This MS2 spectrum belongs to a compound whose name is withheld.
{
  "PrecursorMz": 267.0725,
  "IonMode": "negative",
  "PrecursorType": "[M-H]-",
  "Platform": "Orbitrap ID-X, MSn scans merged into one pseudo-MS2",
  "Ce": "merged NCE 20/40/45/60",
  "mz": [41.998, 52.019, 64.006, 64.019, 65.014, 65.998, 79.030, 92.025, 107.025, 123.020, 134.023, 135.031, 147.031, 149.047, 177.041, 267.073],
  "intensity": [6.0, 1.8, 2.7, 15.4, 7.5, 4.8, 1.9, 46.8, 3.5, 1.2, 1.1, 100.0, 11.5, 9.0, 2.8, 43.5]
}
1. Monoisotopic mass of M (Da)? 268.0808
2. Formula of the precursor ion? C10H11N4O5-
3. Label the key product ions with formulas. 149.047 C6H5N4O-; 147.031 C6H3N4O-; 135.031 C5H3N4O-
4. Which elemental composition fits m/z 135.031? C5H3N4O-
5. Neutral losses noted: C5H8O4 (an anhydropentose) to 135.031
6. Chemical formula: C10H12N4O5
7. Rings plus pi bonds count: 7
8. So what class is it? Pyrazolo3,4-dpyrimidine glycosides
9. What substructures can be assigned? alcohol, pyrazole, pyrimidine
10. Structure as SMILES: OCC1OC(n2ncc3c(O)ncnc32)C(O)C1O
